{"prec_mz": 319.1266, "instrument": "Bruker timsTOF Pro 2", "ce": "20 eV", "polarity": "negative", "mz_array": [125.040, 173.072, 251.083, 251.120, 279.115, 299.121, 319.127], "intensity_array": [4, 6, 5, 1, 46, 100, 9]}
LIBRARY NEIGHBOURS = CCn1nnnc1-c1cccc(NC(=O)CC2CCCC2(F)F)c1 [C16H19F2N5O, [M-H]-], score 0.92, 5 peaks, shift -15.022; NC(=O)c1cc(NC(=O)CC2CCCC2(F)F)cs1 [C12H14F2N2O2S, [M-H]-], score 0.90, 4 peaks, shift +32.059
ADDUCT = [M-H]-
NEUTRAL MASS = 320.1336
FORMULA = C17H18F2N2O2
FRAGMENTS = 299.121 C17H16FN2O2-; 279.115 C17H15N2O2-; 173.072 C10H9N2O-
SMILES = Cc1coc(-c2cccc(NC(=O)CC3CCCC3(F)F)c2)n1
